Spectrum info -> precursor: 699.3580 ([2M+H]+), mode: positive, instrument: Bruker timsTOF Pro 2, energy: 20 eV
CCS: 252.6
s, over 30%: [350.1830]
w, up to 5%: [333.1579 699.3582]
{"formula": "C16H23N5O4"}
